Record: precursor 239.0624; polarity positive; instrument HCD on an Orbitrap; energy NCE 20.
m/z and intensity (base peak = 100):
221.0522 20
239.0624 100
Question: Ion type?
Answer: [M+H]+
Question: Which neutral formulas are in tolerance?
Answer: C16H11Cl (+0.8 ppm), C11H8F2N2O2 (-1.1 ppm), C6H9ClF2N6 (+2.5 ppm), C12H12FO2P (-3.2 ppm), C14H7FN2O (+3.7 ppm); 9 CHNOPSFCl formulas within 5 ppm
Question: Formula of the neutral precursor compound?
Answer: C11H8F2N2O2
Question: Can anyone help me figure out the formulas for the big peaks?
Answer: 221.0522 C11H7F2N2O+
Question: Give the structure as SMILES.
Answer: O=C(O)c1nn(-c2c(F)cccc2F)cc1C
Question: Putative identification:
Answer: 1-(2,6-difluorophenyl)-4-methyl-1H-pyrazole-3-carboxylic acid
